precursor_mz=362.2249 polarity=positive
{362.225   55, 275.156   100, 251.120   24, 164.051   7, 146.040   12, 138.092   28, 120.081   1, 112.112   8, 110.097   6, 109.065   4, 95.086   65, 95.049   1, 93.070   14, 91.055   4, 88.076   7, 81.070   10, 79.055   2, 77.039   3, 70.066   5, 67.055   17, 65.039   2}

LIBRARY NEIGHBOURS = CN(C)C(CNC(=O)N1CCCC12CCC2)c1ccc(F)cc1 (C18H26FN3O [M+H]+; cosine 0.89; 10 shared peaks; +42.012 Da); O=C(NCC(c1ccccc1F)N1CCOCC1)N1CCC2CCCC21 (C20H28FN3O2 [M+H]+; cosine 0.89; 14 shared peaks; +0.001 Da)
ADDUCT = [M+H]+
CANDIDATE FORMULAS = C15H31F4N3S (+0.4 ppm), C20H28FN3O2 (+3.0 ppm), C10H26F3N9O2 (+4.1 ppm); 28 CHNOPSFCl formulas within 10 ppm
FORMULA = C20H28FN3O2
RDBE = 8
GROUPS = tertiary amine; urea; benzene ring; morpholine; pyrrolidine; aryl fluoride
SMILES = O=C(NCC(c1ccccc1F)N1CCOCC1)N1CCC(C2CC2)C1
INSTRUMENT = Bruker timsTOF Pro 2
COLLISION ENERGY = 20/40/60 eV combined
CCS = 190.3
